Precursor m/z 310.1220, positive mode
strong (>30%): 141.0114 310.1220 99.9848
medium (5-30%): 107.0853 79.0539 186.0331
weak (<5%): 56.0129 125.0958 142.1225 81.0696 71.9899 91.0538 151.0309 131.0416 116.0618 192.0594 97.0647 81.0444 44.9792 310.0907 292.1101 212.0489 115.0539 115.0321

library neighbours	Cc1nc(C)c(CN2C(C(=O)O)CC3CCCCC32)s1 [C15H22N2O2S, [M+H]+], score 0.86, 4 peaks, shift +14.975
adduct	[M+H]+
candidate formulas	C14H19N3O3S (0.0 ppm), C8H18F3N3O6 (-0.2 ppm), C14H16F5NO (-1.6 ppm), C15H12FN7 (+2.9 ppm), C14H17ClFN5 (-3.0 ppm); 17 CHNOPSFCl formulas within 5 ppm
formula	C14H19N3O3S
precursor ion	C14H20N3O3S+
groups	amide; alcohol; thiazole
smiles	Cc1ncc(NC(=O)C(=O)NC2CC3CC(CO)CC32)s1
name	rac-N-[(1R,5R,6S)-3-(hydroxymethyl)bicyclo[3.2.0]heptan-6-yl]-N'-(2-methyl-1,3-thiazol-5-yl)ethanediamide
instrument	Orbitrap ID-X
collision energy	merged NCE 20/30/60
